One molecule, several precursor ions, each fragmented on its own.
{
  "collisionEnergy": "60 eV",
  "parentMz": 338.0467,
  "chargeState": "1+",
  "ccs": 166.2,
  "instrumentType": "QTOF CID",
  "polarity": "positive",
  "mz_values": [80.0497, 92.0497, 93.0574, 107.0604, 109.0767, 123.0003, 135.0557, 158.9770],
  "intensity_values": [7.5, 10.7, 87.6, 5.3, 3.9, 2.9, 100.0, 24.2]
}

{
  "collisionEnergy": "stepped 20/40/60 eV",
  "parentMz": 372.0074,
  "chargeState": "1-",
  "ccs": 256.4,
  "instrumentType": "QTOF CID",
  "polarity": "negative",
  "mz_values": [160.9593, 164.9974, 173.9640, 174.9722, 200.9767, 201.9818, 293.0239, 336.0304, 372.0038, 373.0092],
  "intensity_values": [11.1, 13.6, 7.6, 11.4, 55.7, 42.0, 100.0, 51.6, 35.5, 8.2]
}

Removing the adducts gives 337.0394 from 338.0467 as [M+H]+, 337.0380 from 372.0074 as [M+Cl]-.
- Chemical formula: C15H13Cl2N3O2
- Determine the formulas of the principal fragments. from the [M+Cl]- precursor, 336.0304 C15H12Cl2N3O2-; 293.0239 C14H11Cl2N2O-; 174.9722 C7H5Cl2O-
- Translate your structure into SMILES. O=C(NCc1cccnc1)NC1COc2c1ccc(Cl)c2Cl
